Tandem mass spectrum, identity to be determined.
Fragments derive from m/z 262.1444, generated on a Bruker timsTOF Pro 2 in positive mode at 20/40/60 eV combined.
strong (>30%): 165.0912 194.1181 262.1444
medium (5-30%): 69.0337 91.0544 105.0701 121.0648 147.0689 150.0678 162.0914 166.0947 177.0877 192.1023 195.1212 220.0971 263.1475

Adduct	[M+H]+
Neutral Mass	261.1365
Formula	C15H19NO3
Smiles	COc1cc2c(cc1OC)CN(C(=O)C1CC1)CC2
Name	2-cyclopropanecarbonyl-6,7-dimethoxy-1,2,3,4-tetrahydroisoquinoline
